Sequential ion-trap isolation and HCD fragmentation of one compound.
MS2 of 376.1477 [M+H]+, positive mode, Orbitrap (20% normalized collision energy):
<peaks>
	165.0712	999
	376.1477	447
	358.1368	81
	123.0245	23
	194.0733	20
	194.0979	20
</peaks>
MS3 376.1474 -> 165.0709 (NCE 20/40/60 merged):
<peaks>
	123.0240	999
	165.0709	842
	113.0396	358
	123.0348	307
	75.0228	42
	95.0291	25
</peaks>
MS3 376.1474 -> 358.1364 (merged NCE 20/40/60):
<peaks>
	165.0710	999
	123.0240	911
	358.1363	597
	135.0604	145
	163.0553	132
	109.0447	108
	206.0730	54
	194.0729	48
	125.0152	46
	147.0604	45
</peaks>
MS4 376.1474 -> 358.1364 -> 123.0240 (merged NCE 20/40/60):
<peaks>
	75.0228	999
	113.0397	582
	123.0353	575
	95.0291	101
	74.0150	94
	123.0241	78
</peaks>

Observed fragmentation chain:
C21H24ClFNO2+ -(C11H14ClNO)-> C10H10FO+
C21H24ClFNO2+ -(H2O)-> C21H22ClFNO+ -(C14H18ClN)-> C7H4FO+
Question: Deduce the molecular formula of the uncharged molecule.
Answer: C21H23ClFNO2
Question: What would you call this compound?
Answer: haloperidol
Question: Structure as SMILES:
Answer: O=C(CCCN1CCC(O)(c2ccc(Cl)cc2)CC1)c1ccc(F)cc1
